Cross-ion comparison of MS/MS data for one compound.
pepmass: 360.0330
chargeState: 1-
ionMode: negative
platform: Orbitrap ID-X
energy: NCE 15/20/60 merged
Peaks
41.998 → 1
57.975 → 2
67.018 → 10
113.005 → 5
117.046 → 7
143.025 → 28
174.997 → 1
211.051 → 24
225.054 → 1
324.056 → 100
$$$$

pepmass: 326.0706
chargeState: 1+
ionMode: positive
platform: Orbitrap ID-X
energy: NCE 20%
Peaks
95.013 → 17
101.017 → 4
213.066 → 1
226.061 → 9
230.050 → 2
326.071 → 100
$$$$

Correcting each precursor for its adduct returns 325.0636 from 360.0330 as [M+Cl]-, 325.0633 from 326.0706 as [M+H]+.
{"formula": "C15H11N5O2S", "fragments": "from the [M+Cl]- precursor, 324.056 C15H10N5O2S-, 67.018 C4H3O-", "smiles": "Cc1nnc2sc(-c3ccc(NC(=O)c4ccco4)cc3)nn12"}
